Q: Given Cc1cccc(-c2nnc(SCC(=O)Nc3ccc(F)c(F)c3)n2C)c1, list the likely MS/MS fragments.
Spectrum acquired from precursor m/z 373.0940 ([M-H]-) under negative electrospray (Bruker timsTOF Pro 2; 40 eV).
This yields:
m/z Abundance assignment
172.087 185 C10H10N3-
189.037 65
204.060 999 C10H10N3S-
284.088 80
299.112 109
